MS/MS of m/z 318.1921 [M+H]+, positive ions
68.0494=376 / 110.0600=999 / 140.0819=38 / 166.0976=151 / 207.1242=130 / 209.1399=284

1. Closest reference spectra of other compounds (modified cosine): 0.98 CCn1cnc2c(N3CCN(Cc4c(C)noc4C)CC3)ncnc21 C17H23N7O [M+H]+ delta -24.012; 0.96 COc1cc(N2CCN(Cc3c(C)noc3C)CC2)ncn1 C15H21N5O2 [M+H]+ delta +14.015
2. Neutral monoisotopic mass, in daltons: 317.1852
3. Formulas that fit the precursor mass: C13H27ClF3N3 (+0.8 ppm), C16H23N5O2 (-1.1 ppm), C11H23F4N5O (+3.0 ppm), C13H24FN5O3 (-4.7 ppm); 9 CHNOPSFCl formulas within 5 ppm
4. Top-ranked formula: C16H23N5O2
5. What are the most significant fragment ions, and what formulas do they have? 209.1399 C10H17N4O+, 207.1242 C10H15N4O+, 166.0976 C8H12N3O+, 110.0600 C6H8NO+, 68.0494 C4H6N+
6. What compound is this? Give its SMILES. COc1cc(C)nc(N2CCN(Cc3c(C)noc3C)CC2)n1
7. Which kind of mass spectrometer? Orbitrap ID-X
8. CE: NCE 30%
